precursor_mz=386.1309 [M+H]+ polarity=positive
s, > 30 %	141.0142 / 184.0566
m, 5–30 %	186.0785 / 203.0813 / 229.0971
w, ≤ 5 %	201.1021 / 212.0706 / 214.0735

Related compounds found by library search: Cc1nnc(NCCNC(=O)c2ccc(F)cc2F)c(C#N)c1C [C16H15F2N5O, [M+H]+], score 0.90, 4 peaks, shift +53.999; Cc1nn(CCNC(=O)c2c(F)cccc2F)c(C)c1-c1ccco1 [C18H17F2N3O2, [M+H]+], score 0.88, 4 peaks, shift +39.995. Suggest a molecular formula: C20H17F2N3O3. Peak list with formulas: 229.0971 C13H13N2O2+, 214.0735 C12H10N2O2+, 203.0813 C11H11N2O2+, 201.1021 C12H13N2O+, 186.0785 C11H10N2O+, 184.0566 C9H8F2NO+, 141.0142 C7H3F2O+. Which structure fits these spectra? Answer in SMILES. c1ccc(F)c(C(=O)NCCn2nc(-c3ccc(OC)cc3)ccc2=O)c1F. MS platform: Orbitrap ID-X. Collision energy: 60% (normalized).
